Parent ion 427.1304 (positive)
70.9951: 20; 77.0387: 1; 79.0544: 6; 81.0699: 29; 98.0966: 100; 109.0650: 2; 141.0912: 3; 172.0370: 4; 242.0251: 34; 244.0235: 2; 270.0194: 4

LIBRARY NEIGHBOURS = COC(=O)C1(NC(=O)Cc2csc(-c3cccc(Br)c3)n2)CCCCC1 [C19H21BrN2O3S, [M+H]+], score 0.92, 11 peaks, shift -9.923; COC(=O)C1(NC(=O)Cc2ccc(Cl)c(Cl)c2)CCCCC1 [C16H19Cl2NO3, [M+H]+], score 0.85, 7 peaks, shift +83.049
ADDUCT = [M+H]+
NEUTRAL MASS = 426.1225
FORMULA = C20H21F3N2O3S
PRECURSOR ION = C20H22F3N2O3S+
FRAGMENTS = 98.0966 C6H12N+, 81.0699 C6H9+, 79.0544 C6H7+
SMILES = COC(=O)C1(NC(=O)Cc2csc(-c3ccc(C(F)(F)F)cc3)n2)CCCCC1
INSTRUMENT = Bruker timsTOF Pro 2
COLLISION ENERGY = 60 eV
CCS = 199.4
